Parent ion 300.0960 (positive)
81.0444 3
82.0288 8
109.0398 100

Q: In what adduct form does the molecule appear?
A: [M+H]+
Q: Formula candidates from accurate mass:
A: C13H12F3N3O2 (+1.9 ppm), C9H19FN3O3PS (+6.2 ppm), C15H13N3O4 (-6.3 ppm); 38 CHNOPSFCl formulas within 10 ppm
Q: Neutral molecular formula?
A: C13H12F3N3O2
Q: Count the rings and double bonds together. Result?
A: 8
Q: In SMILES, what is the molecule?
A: Cn1cc(C(=O)Nc2ccc(F)cc2OCC(F)F)cn1
Q: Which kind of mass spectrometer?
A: Bruker timsTOF Pro 2
Q: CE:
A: 60 eV
Q: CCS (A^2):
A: 160.3
